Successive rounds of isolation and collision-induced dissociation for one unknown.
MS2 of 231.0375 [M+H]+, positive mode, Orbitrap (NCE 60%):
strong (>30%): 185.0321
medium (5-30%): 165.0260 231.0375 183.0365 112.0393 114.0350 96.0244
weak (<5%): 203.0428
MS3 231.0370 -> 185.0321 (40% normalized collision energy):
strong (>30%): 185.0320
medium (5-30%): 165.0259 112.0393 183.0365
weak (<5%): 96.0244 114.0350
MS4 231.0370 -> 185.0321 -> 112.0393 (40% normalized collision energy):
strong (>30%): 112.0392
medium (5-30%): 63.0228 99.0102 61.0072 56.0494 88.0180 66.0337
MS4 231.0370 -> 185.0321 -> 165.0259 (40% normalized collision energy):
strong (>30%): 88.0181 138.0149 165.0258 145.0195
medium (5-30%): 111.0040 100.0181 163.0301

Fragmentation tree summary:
C9H6F3N2O2+ -(CH2O2)-> C8H4F3N2+ -(FH)-> C8H3F2N2+
FORMULA: C9H5F3N2O2
SMILES: O=C(O)c1cccn2cc(C(F)(F)F)nc12
